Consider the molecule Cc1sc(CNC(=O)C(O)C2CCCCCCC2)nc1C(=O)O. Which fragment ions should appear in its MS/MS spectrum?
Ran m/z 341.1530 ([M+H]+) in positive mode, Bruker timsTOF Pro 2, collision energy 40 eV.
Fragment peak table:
Intense: 155.028 156.012 138.001
Moderate: 140.017 126.001 81.070 173.038 126.038 110.007
Faint: 123.118 158.008 79.054
CCS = 182.2
